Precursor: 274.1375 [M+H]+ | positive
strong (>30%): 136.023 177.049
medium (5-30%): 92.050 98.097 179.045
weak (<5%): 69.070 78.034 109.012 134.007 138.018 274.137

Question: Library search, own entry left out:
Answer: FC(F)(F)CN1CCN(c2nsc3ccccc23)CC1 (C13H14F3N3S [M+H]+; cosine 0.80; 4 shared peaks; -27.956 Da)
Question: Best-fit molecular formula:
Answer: C15H19N3S
Question: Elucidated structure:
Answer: c1(CCNC2CCCC2)nc(-c2ccccn2)cs1
Question: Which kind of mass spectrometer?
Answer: Bruker timsTOF Pro 2
Question: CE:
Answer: 20/40/60 eV combined
Question: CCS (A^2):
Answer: 161.5
